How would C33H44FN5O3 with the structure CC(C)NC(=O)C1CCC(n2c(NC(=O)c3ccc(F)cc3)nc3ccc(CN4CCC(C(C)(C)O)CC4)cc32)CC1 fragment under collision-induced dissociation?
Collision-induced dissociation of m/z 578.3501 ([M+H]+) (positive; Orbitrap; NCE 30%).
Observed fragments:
123.024 / 2 [C7H4FO+] | 136.075 / 2 | 168.139 / 3 [C10H18NO+] | 170.154 / 2 [C10H20NO+] | 268.088 / 10 [C15H11FN3O+] | 270.104 / 3 [C15H13FN3O+]
295.192 / 20 [C18H23N4+] | 378.161 / 3 [C22H21FN3O2+] | 435.219 / 100 [C25H28FN4O2+]
